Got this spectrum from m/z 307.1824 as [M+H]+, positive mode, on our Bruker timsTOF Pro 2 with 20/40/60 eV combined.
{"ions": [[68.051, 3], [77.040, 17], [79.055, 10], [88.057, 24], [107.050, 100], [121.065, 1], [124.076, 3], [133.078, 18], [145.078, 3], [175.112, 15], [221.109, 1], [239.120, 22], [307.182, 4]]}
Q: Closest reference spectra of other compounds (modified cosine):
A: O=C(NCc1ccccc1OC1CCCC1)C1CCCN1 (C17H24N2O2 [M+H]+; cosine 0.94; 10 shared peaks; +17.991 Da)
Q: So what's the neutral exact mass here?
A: 306.1744
Q: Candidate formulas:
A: C17H23FN2O2 (+2.5 ppm), C16H28ClFO2 (-3.5 ppm), C7H21F3N8O2 (+3.8 ppm); 17 CHNOPSFCl formulas within 10 ppm
Q: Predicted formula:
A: C17H23FN2O2
Q: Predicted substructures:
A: amide, secondary amine, benzene ring, pyrrolidine
Q: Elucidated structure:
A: C1CCCC1Oc1ccccc1CNC(=O)C1CC(F)CN1
